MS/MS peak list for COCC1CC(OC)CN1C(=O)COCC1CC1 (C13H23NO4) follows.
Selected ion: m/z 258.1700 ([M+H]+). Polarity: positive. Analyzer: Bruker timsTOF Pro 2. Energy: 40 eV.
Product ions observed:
below 5%:
67.0413	96.0807	98.0596	126.0922	140.0703	146.1181	226.1439
5-30%:
67.0541	71.0484	80.0493	94.0653	97.0655	158.1173
above 30% of base peak:
82.0647	114.0917	172.0967
CCS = 157.2
